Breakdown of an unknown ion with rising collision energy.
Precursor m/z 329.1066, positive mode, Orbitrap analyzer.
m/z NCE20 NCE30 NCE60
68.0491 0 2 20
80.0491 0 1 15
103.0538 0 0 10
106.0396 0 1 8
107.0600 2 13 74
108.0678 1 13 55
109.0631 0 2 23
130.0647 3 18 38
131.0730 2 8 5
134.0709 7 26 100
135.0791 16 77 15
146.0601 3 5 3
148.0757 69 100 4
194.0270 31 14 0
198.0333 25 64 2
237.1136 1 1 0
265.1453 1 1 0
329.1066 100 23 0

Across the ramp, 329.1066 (C16H17N4O2S+) is the base peak at the low end and 134.0709 (C7H8N3+) at the high end.
Adduct	[M+H]+
Formula	C16H16N4O2S
Smiles	Cn1ccc2cccc(S(=O)(=O)Nc3cnc(C4CC4)nc3)c21
Name	N-(2-cyclopropylpyrimidin-5-yl)-1-methyl-1H-indole-7-sulfonamide
